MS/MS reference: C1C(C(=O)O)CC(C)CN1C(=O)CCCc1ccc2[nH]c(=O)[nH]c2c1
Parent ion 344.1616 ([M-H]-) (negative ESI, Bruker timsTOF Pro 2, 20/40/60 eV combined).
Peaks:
140.108 2 = C8H14NO-
142.087 44 = C7H12NO2-
146.049 16 = C8H6N2O-
159.057 34 = C9H7N2O-
173.073 6 = C10H9N2O-
201.067 35 = C11H9N2O2-
218.094 2 = C11H12N3O2-
300.173 38 = C17H22N3O2-
344.162 100 = C18H22N3O4-
